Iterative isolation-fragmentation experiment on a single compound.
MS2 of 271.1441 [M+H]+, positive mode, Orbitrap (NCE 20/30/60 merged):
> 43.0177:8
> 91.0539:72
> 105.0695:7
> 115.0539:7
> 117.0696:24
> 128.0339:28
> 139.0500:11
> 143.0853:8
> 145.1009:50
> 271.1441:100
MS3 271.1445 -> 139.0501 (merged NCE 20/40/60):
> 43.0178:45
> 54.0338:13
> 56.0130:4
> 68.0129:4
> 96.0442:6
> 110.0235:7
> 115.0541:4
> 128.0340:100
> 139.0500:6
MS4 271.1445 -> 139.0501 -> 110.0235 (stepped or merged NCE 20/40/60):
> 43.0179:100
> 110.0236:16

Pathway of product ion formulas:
C16H19N2O2+ -(C10H12)-> C6H7N2O2+ -(CH3N)-> C5H4NO2+
1. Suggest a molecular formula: C16H18N2O2
2. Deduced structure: c1(CC2CCN(C(=O)c3cc(C)on3)C2)ccccc1
